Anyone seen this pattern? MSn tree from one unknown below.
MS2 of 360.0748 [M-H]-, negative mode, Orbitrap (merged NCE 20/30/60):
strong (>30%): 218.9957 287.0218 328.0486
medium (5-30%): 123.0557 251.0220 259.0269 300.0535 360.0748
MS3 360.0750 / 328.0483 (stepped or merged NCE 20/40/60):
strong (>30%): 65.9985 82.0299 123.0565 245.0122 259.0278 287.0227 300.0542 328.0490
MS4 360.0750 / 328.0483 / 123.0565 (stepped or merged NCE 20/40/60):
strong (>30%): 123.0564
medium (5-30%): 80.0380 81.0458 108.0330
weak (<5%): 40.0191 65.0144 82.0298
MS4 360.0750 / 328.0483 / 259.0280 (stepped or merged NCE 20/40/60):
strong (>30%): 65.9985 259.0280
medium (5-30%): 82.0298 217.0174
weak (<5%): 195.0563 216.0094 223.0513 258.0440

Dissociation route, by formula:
C17H15ClN3O4-, minus CH4O gives C16H11ClN3O3-, minus C10H4ClNO2 gives C6H7N2O-
MolecularFormula:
C17H16ClN3O4
SMILES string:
COC(=O)c1c(NCc2c(C)noc2C)c2cccc(Cl)c2[nH]c1=O
